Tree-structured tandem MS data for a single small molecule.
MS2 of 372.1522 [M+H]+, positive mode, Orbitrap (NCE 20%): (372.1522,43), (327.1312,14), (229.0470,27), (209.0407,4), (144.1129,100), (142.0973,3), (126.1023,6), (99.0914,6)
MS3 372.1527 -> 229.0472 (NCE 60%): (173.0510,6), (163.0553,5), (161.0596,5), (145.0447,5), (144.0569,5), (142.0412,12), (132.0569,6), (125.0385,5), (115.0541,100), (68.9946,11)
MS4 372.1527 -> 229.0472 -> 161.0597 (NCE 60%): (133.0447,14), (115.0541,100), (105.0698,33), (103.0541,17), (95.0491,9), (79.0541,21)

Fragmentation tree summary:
C17H21F3N3O3+ -(C6H13N3O)-> C11H8F3O2+
Formula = C17H20F3N3O3
Smiles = NC(=O)CN1CCN(C(=O)C2CC2c2ccc(OC(F)(F)F)cc2)CC1
Name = 2-{4-[(1R,2R)-2-[4-(trifluoromethoxy)phenyl]cyclopropanecarbonyl]piperazin-1-yl}acetamide
